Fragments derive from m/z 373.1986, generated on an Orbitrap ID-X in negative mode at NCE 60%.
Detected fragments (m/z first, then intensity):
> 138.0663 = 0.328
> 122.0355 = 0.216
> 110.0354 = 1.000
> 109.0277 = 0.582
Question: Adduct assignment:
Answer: [M-H]-
Question: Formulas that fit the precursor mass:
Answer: C14H30F3N4O2P (+0.1 ppm), C12H27N10O2P (+0.7 ppm), C18H26N6O3 (-2.0 ppm), C26H27FO (+3.4 ppm), C16H25F3N6O (+4.5 ppm); 30 CHNOPSFCl formulas within 5 ppm
Question: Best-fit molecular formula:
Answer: C18H26N6O3
Question: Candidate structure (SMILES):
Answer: CCOc1cc(NCC2CC(=O)N(CCOC)C2c2cnn(C)c2)ncn1
